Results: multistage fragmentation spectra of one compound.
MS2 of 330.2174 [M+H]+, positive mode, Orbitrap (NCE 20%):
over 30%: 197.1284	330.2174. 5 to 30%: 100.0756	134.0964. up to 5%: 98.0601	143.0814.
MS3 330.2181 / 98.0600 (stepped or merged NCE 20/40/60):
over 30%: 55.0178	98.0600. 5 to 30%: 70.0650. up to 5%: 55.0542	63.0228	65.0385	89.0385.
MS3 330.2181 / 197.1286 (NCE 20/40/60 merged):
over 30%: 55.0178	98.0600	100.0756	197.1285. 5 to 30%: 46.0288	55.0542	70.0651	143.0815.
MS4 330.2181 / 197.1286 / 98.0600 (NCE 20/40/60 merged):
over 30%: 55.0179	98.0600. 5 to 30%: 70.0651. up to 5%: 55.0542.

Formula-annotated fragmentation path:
C19H28N3O2+, minus C14H20N2O gives C5H8NO+
C19H28N3O2+, minus C9H11N gives C10H17N2O2+, minus C5H9NO gives C5H8NO+
MolecularFormula: C19H27N3O2. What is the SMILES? CCC(CNC(=O)C1CCCC(=O)N1)N1CCc2ccccc2C1.
